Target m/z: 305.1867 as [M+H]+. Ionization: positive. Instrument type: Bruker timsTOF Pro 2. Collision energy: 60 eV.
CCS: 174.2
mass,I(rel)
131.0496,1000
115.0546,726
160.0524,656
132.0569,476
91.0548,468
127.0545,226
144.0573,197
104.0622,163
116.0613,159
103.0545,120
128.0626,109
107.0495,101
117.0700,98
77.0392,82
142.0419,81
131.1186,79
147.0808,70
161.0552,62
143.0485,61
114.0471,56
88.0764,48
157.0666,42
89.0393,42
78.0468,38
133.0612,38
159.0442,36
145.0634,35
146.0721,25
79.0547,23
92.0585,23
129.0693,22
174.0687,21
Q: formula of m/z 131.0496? C9H7O+. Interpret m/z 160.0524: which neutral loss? C7H17N2O. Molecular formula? C17H24N2O3. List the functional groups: amide; alcohol; methoxy; tertiary amine; benzene ring; piperazine. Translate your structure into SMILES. COc1ccccc1C1CC1C(=O)N1CCN(CCO)CC1.
